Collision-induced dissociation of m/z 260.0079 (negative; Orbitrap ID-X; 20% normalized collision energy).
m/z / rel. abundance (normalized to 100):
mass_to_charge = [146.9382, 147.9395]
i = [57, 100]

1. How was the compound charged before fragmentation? [M+Cl]-
2. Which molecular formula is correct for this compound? C8H7N3O5
